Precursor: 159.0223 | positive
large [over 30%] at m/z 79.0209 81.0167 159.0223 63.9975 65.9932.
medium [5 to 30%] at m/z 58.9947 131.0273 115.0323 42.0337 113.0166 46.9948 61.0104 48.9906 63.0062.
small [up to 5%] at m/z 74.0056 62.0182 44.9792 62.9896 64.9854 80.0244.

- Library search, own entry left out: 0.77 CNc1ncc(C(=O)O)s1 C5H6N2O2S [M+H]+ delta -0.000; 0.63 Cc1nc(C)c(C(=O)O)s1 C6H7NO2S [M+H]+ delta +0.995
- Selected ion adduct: [M+H]+
- How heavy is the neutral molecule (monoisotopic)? 158.0150
- Elemental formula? C5H6N2O2S
- What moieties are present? carboxylic acid
- Name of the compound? 2-(5-Methyl-1,3,4-thiadiazol-2-yl)acetic acid
- Give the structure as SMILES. Cc1nnc(CC(=O)O)s1
- MS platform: Orbitrap ID-X
- Which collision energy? merged NCE 20/30/60
